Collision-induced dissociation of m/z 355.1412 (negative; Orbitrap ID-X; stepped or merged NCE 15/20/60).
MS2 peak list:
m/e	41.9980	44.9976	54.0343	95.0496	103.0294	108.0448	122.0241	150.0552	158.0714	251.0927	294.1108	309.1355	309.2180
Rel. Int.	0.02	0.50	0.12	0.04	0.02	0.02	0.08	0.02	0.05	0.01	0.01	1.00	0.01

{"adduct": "[M+HCOO]-", "formula": "C17H18N4O2", "groups": "amide; pyridine; furan; pyrazole", "smiles": "Cc1cc(C(=O)NCc2cc(-c3ccncc3)nn2C)c(C)o1"}
